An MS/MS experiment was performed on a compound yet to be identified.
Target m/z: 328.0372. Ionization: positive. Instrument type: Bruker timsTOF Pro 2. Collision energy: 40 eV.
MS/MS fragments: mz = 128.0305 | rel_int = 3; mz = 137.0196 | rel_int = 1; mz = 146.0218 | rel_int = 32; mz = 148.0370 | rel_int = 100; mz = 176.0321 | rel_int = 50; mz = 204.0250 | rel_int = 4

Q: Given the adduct [M+H]+, what is the neutral mass? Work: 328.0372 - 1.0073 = 327.0299 Da.
Mass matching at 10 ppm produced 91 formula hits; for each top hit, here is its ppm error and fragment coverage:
C21H4F3N +1.0 ppm, 100%
C12H7F2N3O6 -1.1 ppm, 100%
C11H2F5N7 +2.3 ppm, 100%
C13H8F3N3O2S +3.0 ppm, 100%
Tied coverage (C13H8F3N3O2S / C21H4F3N). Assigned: C13H8F3N3O2S | +3.0 ppm | RDBE 10
Fragment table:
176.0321 C7H5F3NO+, loss of C6H4N2OS
148.0370 C6H5F3N+, loss of C7H4N2O2S
146.0218 C6H3F3N+, loss of C7H6N2O2S
128.0305 C6H4F2N+, loss of C7H5FN2O2S
Explained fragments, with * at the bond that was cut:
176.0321 *Cn1cccc(C(F)(F)F)c1=O
Everything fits O=c1c(C(F)(F)F)cccn1Cc1nc(-c2ccsc2)no1, a C13H8F3N3O2S molecule.
